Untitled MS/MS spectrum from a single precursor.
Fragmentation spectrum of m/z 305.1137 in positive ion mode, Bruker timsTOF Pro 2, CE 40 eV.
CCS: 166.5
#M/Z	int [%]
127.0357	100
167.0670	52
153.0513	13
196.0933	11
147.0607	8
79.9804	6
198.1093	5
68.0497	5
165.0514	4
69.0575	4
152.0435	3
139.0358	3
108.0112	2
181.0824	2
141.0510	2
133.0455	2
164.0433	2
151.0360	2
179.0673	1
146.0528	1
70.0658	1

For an [M+H]+ ion, the uncharged species has mass 305.1137 - 1.0073 = 304.1064 Da.
Elemental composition C13H18F2N2O2S (+2.4 ppm, RDBE 5), picked from 50 formulas within 10 ppm.
Reading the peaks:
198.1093 C11H14F2N+, loss of C2H5NO2S
196.0933 C11H12F2N+, loss of C2H7NO2S
167.0670 C10H9F2+, loss of C3H10N2O2S
153.0513 C9H7F2+, loss of C4H12N2O2S
147.0607 C10H8F+, loss of C3H11FN2O2S
127.0357 C7H5F2+, loss of C6H14N2O2S
79.9804 H2NO2S+, loss of C13H17F2N
Our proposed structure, CCNS(=O)(=O)N1CCCC(c2cc(F)ccc2F)C1, matches the formula C13H18F2N2O2S.
FYI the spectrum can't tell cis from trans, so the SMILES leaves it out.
